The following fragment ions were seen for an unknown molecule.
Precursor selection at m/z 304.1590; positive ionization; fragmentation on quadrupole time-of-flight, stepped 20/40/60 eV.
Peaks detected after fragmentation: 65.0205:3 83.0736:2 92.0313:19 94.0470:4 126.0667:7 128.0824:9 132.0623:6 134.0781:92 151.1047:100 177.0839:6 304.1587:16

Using [M+H]+, the arithmetic 304.1590 - 1.0073 gives 303.1517 Da for M.
20 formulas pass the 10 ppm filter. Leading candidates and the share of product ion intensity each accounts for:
C12H19F2N5O2 +3.4 ppm, 100%
C11H21N5O5 -8.4 ppm, 99%
C7H17F4N9 -8.5 ppm, 100%
The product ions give C12H19F2N5O2 and C7H17F4N9 the same support; formula: C12H19F2N5O2 (+3.4 ppm, RDBE 5).
Main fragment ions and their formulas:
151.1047 C6H13F2N2+, loss of C6H7N3O2
134.0781 C6H10F2N+, loss of C6H10N4O2
128.0824 C5H10N3O+, loss of C7H10F2N2O
126.0667 C5H8N3O+, loss of C7H12F2N2O
92.0313 C3H4F2N+, loss of C9H16N4O2
Substructure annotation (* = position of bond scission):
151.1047 *NC1CCN(CC(F)F)C1
134.0781 *C1CCN(CC(F)F)C1
128.0824 *Nc1cn(C)nc1OC
126.0667 *Nc1cn(C)nc1OC
Assigned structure COc1nn(C)cc1NC(=O)NC1CCN(CC(F)F)C1; molecular formula C12H19F2N5O2.
